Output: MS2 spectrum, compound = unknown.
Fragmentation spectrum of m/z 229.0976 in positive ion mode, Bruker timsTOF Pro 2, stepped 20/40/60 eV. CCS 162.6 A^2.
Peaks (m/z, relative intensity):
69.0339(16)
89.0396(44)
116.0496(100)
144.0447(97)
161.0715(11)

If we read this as [M+H-H2O]+, the neutral should be 229.0976 + 17.0033 = 246.1009 Da.
Note: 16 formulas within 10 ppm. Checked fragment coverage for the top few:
C5H16ClFN6O2 +0.6 ppm, 53%
C13H14N2O3 +1.8 ppm, 100%
C8H15ClN6O +5.3 ppm, 63%
C7H15N6O2P +6.0 ppm, 100%
C8H14F4N2O2 +7.1 ppm, 63%
Equal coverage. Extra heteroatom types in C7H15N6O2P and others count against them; C13H14N2O3 stands (+1.8 ppm, RDBE 8).
Working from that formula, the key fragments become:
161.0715 C9H9N2O+, loss of C4H4O
144.0447 C9H6NO+, loss of C4H7NO
116.0496 C8H6N+, loss of C5H7NO2
89.0396 C7H5+, loss of C6H8N2O2
69.0339 C4H5O+, loss of C9H8N2O
These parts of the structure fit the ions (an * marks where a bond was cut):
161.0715 *NC(=O)c1ccc(CC#N)cc1
144.0447 *C(=O)c1ccc(CC#N)cc1
116.0496 *c1ccc(CC#N)cc1
89.0396 *Cc1ccc(*)cc1
Formula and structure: C13H14N2O3; CC(CC(=O)O)NC(=O)c1ccc(CC#N)cc1
